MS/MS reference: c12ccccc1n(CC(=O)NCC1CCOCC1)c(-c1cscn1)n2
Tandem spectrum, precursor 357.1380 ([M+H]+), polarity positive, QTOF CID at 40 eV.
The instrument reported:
ions = [(187.033,0.04),(202.045,0.19,"C10H8N3S+"),(214.044,1.00,"C11H8N3S+"),(242.039,0.03,"C12H8N3OS+"),(357.140,0.06,"C18H21N4O2S+")]
